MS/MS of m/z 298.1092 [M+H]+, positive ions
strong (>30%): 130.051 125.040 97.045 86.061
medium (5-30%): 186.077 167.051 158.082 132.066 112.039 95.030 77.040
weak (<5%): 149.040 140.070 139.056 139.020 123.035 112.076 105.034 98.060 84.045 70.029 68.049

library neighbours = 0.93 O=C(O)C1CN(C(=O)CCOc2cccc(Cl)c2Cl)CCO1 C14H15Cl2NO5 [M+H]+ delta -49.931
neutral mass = 297.1013
candidate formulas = C14H16FNO5 (+2.3 ppm), C14H17ClFN3O (-8.4 ppm), C15H15N5S (-9.7 ppm); 32 CHNOPSFCl formulas within 10 ppm
formula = C14H16FNO5
fragments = 130.051 C5H8NO3+; 125.040 C7H6FO+; 86.061 C4H8NO+
rdbe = 7
smiles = O=C(O)C1CN(C(=O)CCOc2ccccc2F)CCO1
instrument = Bruker timsTOF Pro 2
collision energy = 40 eV
ccs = 164.2
